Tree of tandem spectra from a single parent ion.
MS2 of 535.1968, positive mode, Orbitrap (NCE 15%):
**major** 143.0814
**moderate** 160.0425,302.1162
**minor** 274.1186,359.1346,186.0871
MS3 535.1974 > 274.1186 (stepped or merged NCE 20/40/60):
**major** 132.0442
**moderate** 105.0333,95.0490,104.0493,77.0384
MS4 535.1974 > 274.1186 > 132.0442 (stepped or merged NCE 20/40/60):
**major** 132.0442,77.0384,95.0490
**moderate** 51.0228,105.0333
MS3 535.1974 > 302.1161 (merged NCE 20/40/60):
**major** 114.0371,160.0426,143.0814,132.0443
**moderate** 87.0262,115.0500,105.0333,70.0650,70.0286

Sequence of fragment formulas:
C23H31N6O7S+ -(C9H15N3O4S)-> C14H16N3O3+ -(C6H10N2O2)-> C8H6NO+
adduct: [M+NH4]+
formula: C23H27N5O7S
smiles: c1ccccc1C(NC(=O)N1CCN(CC)C(=O)C1=O)C(=O)NC1C(=O)N2C1SC(C)(C)C2C(=O)O
name: piperacillin
